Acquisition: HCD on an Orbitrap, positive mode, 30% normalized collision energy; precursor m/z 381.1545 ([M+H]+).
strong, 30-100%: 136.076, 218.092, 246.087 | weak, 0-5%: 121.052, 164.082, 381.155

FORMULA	C20H20N4O4
NAME	1-(2-methoxyphenyl)-4-{2-oxo-1H,2H,3H,4H,5H-pyrido[3,4-b][1,4]diazepine-5-carbonyl}pyrrolidin-2-one
SMILES	COc1ccccc1N1CC(C(=O)N2CCC(=O)Nc3ccncc32)CC1=O
